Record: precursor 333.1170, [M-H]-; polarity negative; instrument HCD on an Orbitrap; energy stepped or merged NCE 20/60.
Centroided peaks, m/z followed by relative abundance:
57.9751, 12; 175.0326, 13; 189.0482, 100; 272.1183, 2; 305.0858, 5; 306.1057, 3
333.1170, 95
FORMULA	C19H18N4S
PRECURSOR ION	C19H17N4S-
FRAGMENTS	305.0858 C17H13N4S-; 189.0482 C10H9N2S-; 175.0326 C9H7N2S-
SMILES	Cc1ccc2nc(CSc3nc4c(cc3C#N)CCCC4)[nH]c2c1
